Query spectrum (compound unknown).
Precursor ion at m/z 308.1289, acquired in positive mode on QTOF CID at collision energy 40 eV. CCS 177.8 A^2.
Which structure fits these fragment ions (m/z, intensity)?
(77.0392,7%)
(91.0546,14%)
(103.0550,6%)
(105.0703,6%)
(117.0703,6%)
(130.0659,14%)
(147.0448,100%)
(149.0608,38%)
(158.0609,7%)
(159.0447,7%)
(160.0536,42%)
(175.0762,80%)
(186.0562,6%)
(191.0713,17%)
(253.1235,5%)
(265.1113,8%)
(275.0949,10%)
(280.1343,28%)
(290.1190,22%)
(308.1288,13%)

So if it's [M+H]+, the molecule itself is 308.1289 - 1.0073 = 307.1216 Da.
With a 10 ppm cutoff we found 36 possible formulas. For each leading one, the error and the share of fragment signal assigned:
C12H17N7OS +0.3 ppm, 100%
C16H18FNO4 -1.2 ppm, 100%
C19H17NO3 +2.5 ppm, 100%
C14H18ClN5O +5.3 ppm, 100%
Parsimony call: C19H17NO3 (+2.5 ppm, RDBE 12) beats C12H17N7OS, which covers the fragments equally but needs more heteroatom kinds.
Formulas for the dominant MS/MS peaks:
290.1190 C19H16NO2+, loss of water (H2O)
280.1343 C18H18NO2+, loss of carbon monoxide (CO)
175.0762 C11H11O2+, loss of C8H7NO
160.0536 C10H8O2+, loss of C9H10NO
147.0448 C9H7O2+, loss of C10H11NO
Substructures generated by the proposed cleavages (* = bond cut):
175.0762 *c1cc(=O)c2cc(CC)ccc2o1
160.0536 *Cc1ccc2oc(*)cc(=O)c2c1
147.0448 *c1ccc2oc(*)cc(=O)c2c1
Our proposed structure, O=c1cc(C(=O)Nc2ccccc2C)oc2ccc(CC)cc12, matches the formula C19H17NO3.
